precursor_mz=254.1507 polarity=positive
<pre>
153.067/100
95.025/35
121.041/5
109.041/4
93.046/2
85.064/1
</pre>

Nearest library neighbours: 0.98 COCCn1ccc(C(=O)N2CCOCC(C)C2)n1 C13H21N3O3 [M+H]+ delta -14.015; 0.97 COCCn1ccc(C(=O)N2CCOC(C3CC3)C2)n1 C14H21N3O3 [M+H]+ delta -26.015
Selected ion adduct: [M+H]+
Neutral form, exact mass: 253.1426
Formula: C12H19N3O3
Annotated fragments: 153.067 C7H9N2O2+, 121.041 C6H5N2O+, 109.041 C5H5N2O+, 95.025 C4H3N2O+
Number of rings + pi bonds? 5
Top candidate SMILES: n1(CCOC)ccc(C(=O)NCC2CCCO2)n1
Instrument: Bruker timsTOF Pro 2
Energy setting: 40 eV
